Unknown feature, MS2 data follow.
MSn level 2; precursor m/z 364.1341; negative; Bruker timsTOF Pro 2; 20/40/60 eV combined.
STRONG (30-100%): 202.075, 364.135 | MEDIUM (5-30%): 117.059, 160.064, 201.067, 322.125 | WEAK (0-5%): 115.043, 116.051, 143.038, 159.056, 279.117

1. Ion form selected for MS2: [M-H]-
2. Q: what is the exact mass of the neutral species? 365.1409
3. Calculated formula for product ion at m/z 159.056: C9H7N2O-
4. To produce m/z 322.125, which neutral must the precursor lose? C2H2O
5. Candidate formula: C17H23N3O4S
6. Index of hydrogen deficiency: 8
7. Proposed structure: CC1CCCN(S(=O)(=O)Nc2ccc(C3CC(=O)NC(=O)C3)cc2)C1
